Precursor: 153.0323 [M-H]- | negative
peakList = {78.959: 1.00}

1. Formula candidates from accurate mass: C4H11O4P (+0.5 ppm), C5H11ClO3 (-0.6 ppm), C4H3FN6 (-4.8 ppm)
2. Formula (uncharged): C4H11O4P
3. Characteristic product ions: 78.959 = metaphosphate
4. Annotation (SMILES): CCOP(=O)(O)OCC
5. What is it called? diethyl hydrogen phosphate
6. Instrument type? Orbitrap ID-X
7. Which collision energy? NCE 60
